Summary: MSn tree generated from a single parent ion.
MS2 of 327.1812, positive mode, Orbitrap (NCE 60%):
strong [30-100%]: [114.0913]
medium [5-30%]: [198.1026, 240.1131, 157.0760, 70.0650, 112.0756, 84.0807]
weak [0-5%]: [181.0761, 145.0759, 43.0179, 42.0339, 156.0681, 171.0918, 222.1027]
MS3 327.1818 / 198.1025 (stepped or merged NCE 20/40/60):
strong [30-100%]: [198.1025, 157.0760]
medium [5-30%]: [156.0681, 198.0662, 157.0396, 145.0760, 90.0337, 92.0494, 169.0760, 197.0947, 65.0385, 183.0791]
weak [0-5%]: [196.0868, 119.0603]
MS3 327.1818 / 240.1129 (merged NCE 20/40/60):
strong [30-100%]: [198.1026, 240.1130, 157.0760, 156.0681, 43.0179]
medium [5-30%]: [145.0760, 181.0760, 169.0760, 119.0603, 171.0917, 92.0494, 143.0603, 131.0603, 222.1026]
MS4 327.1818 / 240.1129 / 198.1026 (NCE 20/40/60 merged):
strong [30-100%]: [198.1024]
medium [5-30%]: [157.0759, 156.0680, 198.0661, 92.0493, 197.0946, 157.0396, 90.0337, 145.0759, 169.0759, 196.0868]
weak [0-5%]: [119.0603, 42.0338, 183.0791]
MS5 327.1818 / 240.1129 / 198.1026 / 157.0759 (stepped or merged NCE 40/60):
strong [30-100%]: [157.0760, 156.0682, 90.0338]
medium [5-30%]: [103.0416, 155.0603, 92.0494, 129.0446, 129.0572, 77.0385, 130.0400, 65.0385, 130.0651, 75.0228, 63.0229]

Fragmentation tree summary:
C18H23N4O2+, minus C6H11NO2 gives C12H12N3+
C18H23N4O2+, minus C4H9NO gives C14H14N3O+, minus C2H2O gives C12H12N3+, minus C2H3N gives C10H9N2+
Question: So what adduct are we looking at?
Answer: [M+H]+
Question: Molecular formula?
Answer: C18H22N4O2
Question: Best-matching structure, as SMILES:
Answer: C1COCCN1CCn1c2ccccc2n2nc(C)c(C(C)=O)c12
Question: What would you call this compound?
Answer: 1-[2-methyl-4-(2-morpholin-4-ylethyl)-4H-pyrazolo[1,5-a]benzimidazol-3-yl]ethanone
